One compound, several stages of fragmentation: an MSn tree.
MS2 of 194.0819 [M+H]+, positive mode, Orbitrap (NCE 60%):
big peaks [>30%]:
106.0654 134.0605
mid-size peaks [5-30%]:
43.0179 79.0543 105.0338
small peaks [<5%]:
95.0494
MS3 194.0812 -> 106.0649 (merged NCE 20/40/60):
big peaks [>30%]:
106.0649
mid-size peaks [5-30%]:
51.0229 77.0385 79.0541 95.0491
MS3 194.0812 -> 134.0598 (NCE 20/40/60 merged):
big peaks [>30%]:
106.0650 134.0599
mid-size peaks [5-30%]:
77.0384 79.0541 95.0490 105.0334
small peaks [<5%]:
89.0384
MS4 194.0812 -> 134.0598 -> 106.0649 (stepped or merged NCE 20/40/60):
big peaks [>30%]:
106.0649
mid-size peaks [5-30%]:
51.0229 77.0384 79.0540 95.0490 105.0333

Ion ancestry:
C10H12NO3+ -(C3H4O3)-> C7H8N+
C10H12NO3+ -(C2H4O2)-> C8H8NO+ -(CO)-> C7H8N+
formula: C10H11NO3
name: 2-(2-acetamidophenyl)acetic acid
smiles: CC(=O)Nc1ccccc1CC(=O)O
